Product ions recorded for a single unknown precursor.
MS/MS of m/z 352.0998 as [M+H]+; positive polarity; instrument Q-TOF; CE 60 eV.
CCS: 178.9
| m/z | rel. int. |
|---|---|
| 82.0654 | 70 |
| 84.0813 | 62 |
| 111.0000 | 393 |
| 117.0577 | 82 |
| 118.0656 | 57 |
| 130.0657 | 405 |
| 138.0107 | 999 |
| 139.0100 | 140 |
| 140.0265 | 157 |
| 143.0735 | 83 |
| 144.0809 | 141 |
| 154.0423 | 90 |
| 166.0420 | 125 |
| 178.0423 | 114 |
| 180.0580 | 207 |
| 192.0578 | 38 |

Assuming [M+H]+, subtracting the adduct gives 352.0998 - 1.0073 = 351.0925 Da for the neutral.
formula_candidates=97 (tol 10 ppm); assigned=C15H18ClN5OS; error=+1.3 ppm; rdbe=9
Observed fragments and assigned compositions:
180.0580 C10H11ClN+, loss of C5H8N4OS
178.0423 C10H9ClN+, loss of C5H10N4OS
166.0420 C9H9ClN+, loss of C6H10N4OS
154.0423 C8H9ClN+, loss of C7H10N4OS
144.0809 C10H10N+, loss of C5H9ClN4OS
140.0265 C7H7ClN+, loss of C8H12N4OS
138.0107 C7H5ClN+, loss of C8H14N4OS
130.0657 C9H8N+, loss of C6H11ClN4OS
111.0000 C6H4Cl+, loss of C9H15N5OS
Assigned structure n1ncsc1NC(=O)CN1CCCN(c2ccccc2Cl)CC1; molecular formula C15H18ClN5OS.
